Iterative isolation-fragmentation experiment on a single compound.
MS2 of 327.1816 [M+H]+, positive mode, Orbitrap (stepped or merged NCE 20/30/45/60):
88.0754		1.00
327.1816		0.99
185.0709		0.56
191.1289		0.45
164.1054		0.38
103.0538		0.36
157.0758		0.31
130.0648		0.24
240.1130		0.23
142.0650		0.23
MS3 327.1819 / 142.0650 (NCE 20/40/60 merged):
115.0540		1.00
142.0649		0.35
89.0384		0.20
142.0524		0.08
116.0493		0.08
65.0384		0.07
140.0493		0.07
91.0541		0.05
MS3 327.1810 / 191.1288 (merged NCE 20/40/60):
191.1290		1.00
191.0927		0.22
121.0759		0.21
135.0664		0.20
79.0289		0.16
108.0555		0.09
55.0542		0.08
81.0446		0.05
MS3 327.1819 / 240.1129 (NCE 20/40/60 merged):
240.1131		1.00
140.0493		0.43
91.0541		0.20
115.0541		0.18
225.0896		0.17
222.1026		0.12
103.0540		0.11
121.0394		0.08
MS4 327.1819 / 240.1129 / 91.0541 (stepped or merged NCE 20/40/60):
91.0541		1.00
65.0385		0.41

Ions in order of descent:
C18H23N4O2+, minus C8H15N3O2 gives C10H8N+
C18H23N4O2+, minus C8H8O2 gives C10H15N4+
C18H23N4O2+, minus C4H9NO gives C14H14N3O+, minus C7H7N3O gives C7H7+
1. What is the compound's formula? C18H22N4O2
2. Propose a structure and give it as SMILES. CCc1nc(C#N)c(NCC(c2ccccc2)N2CCOCC2)o1
